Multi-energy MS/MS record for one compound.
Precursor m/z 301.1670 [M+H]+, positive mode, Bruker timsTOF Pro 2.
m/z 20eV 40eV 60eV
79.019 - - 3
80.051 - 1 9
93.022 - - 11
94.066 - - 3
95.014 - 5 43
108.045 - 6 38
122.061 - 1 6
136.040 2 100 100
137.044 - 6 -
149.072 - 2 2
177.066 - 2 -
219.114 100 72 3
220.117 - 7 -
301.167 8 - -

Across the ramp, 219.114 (C12H15N2O2+) is the base peak at the low end and 136.040 (C7H6NO2+) at the high end.
{"fragments": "219.114 C12H15N2O2+, 136.040 C7H6NO2+, 108.045 C6H6NO+", "formula": "C16H20N4O2", "smiles": "COc1ccc(C(=O)N2CCCC2Cn2ccnc2C)cn1"}
